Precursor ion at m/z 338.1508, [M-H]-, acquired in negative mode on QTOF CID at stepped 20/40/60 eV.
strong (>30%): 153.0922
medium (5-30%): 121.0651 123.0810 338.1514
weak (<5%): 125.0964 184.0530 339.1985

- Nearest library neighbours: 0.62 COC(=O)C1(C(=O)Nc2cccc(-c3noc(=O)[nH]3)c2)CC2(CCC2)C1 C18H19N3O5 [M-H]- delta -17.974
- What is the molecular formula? C19H21N3O3
- Structure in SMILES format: COC(=O)C1(C(=O)Nc2cnn(-c3ccccc3)c2)CC2(CCC2)C1
- Name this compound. methyl 2-[(1-phenyl-1H-pyrazol-4-yl)carbamoyl]spiro[3.3]heptane-2-carboxylate
